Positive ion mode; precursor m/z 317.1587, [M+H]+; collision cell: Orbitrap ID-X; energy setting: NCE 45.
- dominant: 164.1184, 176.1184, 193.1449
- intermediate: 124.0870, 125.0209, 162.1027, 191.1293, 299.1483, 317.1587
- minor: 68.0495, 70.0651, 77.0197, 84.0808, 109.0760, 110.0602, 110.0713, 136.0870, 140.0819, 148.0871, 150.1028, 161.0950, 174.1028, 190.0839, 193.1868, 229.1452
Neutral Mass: 316.1511
Precursor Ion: C14H20F3N4O+
Fragments: 299.1483 C14H18F3N4+, 193.1449 C10H17N4+, 191.1293 C10H15N4+, 176.1184 C10H14N3+, 164.1184 C9H14N3+, 162.1027 C9H12N3+, 125.0209 C4H4F3O+, 124.0870 C6H10N3+
Neutral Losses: H2O (water) to 299.1483
Formula: C14H19F3N4O
Rdbe: 6
Smiles: C1CC1c1nc(C2CCCN(C(=O)CCC(F)(F)F)C2)n[nH]1
